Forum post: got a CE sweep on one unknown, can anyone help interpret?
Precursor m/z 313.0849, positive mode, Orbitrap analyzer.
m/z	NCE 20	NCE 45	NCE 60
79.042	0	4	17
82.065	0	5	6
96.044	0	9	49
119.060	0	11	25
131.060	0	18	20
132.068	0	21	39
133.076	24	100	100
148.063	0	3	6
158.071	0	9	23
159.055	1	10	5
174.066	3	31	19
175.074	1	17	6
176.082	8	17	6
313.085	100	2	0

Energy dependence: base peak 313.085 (C16H14ClN4O+) at low CE -> 133.076 (C8H9N2+) at high CE.
1. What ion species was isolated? [M+H]+
2. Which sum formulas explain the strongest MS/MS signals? 176.082 C9H10N3O+, 174.066 C9H8N3O+, 158.071 C9H8N3+, 133.076 C8H9N2+, 132.068 C8H8N2+, 131.060 C8H7N2+, 119.060 C7H7N2+
3. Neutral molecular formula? C16H13ClN4O
4. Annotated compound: N'-(2-chlorobenzylidene)-2-methylimidazo[1,2-a]pyridine-3-carbohydrazide
5. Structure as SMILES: Cc1nc2ccccn2c1C(=O)NN=Cc1ccccc1Cl
